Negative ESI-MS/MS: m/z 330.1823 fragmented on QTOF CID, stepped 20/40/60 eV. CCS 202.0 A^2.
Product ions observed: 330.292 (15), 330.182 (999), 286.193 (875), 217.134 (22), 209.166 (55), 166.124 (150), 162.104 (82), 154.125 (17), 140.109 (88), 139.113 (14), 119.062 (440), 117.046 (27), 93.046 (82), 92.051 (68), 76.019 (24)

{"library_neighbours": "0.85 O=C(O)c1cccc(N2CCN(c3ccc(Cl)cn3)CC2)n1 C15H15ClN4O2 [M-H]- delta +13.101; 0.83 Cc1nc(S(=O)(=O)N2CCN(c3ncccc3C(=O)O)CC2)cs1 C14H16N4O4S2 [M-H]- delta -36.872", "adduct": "[M-H]-", "neutral_mass": "331.1896", "formula": "C18H25N3O3", "fragments": "286.193 C17H24N3O-; 166.124 C10H16NO-; 119.062 C7H7N2-", "name": "6-[4-(2-tert-butylcyclopropanecarbonyl)piperazin-1-yl]pyridine-3-carboxylic acid", "smiles": "CC(C)(C)C1CC1C(=O)N1CCN(c2ccc(C(=O)O)cn2)CC1"}
